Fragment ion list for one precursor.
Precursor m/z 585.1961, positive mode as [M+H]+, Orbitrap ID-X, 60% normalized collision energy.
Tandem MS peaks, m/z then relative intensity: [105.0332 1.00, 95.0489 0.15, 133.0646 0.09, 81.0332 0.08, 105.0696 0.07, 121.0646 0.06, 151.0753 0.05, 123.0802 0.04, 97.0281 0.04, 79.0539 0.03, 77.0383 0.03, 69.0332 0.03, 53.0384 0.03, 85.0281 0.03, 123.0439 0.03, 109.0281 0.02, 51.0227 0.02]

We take [M+H]+, so the intact neutral weighs 585.1961 - 1.0073 = 584.1888 Da.
368 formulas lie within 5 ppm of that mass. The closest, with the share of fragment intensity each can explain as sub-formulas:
C22H36N2O14S +0.2 ppm, 100%
C26H36F4O6S2 -0.2 ppm, 100%
C36H34Cl2O3 +0.6 ppm, 100%
C30H32O12 -0.9 ppm, 100%
Tie-break: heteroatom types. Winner C30H32O12 (-0.9 ppm, RDBE 15); runner-up C36H34Cl2O3 needs more element kinds.
Top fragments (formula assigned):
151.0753 C9H11O2+, loss of C21H22O10
133.0646 C9H9O+, loss of C21H24O11
121.0646 C8H9O+, loss of C22H24O11
105.0696 C8H9+, loss of C22H24O12
105.0332 C7H5O+, loss of C23H28O11; benzoyl
95.0489 C6H7O+, loss of C24H26O11
81.0332 C5H5O+, loss of C25H28O11
Output: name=Benzoylalbiflorin; formula=C30H32O12; smiles=CC12CC(O)C3CC1(OC1OC(COC(=O)c4ccccc4)C(O)C(O)C1O)C3(COC(=O)c1ccccc1)C(=O)O2
Compound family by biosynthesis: Terpenoids > Monoterpenoids > Pinane monoterpenoids
